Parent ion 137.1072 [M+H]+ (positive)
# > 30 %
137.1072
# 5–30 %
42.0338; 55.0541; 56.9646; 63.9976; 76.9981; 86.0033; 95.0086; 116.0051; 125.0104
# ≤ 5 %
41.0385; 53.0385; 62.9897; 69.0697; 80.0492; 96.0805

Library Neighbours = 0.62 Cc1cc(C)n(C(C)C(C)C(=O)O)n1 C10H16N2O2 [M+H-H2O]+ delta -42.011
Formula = C8H12N2
Class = Diazines / Pyrazines
Smiles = Cc1nc(C)c(C)nc1C
Name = 2,3,5,6-Tetramethylpyrazine
Reported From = Ephedra sinica, Ligusticum striatum, Ligusticum sinense
Instrument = Orbitrap ID-X
Collision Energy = stepped or merged NCE 20/60
